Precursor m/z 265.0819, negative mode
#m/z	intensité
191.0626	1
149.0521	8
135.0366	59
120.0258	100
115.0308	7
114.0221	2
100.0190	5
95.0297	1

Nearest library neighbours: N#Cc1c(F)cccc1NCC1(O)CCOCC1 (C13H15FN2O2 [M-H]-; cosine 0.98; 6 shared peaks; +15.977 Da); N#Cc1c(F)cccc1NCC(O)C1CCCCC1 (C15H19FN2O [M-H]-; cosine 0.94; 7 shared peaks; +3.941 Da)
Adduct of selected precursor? [M-H]-
What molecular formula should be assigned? C13H15FN2OS
Which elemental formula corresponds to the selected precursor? C13H14FN2OS-
Compound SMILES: N#Cc1c(F)cccc1NCC1(O)CCSCC1
MS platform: Bruker timsTOF Pro 2
CE: 40 eV
Collision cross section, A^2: 158.9
